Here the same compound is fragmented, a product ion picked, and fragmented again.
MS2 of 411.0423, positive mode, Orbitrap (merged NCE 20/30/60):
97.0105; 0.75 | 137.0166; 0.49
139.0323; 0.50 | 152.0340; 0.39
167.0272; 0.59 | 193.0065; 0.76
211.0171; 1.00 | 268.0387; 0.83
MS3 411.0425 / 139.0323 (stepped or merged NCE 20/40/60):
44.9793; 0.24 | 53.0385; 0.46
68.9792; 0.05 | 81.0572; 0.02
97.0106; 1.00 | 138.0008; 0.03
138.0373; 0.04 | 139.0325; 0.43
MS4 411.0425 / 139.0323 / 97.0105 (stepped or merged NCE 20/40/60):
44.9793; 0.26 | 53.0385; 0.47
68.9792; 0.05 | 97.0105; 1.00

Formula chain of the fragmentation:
C15H15N4O6S2+, minus C9H8N2O6S gives C6H7N2S+, minus CH2N2 gives C5H5S+
1. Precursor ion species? [M+H]+
2. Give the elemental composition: C15H14N4O6S2
3. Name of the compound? ceftibuten
4. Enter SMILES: Nc1nc(C(=CCC(=O)O)C(=O)NC2C(=O)N3C(C(=O)O)=CCSC23)cs1
